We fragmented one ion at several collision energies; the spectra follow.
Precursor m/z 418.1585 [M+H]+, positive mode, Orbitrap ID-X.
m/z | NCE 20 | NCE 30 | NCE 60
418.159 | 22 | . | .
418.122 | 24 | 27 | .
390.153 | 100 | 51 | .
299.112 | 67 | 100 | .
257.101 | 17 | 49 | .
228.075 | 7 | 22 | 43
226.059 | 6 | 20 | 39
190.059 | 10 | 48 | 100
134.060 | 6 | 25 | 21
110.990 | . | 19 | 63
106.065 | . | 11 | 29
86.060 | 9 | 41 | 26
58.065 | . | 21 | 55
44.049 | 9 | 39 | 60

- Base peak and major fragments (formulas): 299.112 C13H14F3N4O+; 257.101 C11H12F3N4+; 228.075 C10H9F3N3+; 226.059 C10H7F3N3+; 190.059 C7H7F3N3+; 134.060 C8H8NO+; 106.065 C7H8N+; 86.060 C4H8NO+
- Which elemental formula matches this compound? C19H18F3N7O
- Top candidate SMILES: O=C(Cn1nnc2ccccc21)N1CC2CN(c3nccc(C(F)(F)F)n3)CC2C1
